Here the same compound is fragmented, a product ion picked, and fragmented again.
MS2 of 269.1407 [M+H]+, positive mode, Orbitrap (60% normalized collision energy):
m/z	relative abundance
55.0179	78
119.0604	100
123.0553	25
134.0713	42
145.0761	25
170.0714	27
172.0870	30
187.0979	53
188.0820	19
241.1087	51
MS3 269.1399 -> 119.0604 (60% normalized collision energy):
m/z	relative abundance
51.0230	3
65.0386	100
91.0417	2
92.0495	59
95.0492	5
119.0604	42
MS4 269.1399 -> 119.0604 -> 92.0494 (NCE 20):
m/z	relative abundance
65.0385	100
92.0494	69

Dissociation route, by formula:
C15H17N4O+ -(C8H10N2O)-> C7H7N2+ -(CHN)-> C6H6N+
Which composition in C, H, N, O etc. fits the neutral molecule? C15H16N4O. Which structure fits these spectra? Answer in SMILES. n1(CCc2noc(C3CCC3)n2)cnc2ccccc21.
